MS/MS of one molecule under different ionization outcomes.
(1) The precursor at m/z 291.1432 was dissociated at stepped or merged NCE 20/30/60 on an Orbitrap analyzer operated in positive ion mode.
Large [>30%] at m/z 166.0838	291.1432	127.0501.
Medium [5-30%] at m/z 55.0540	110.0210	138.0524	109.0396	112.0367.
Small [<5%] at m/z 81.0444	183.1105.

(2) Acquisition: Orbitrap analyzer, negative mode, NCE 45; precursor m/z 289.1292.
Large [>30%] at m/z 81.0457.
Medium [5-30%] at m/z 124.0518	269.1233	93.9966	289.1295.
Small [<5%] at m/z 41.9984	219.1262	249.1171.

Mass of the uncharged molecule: 290.1359 from 291.1432 as [M+H]+, 290.1365 from 289.1292 as [M-H]-.
FORMULA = C12H17F3N4O
FRAGMENTS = from the [M-H]- precursor, 269.1233 C12H15F2N4O-, 219.1262 C11H15N4O-, 124.0518 C5H6N3O-, 81.0457 C4H5N2-, 41.9984 CNO-
SMILES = C1CC(NC(=O)c2cnc(C)[nH]2)CCN1CC(F)(F)F
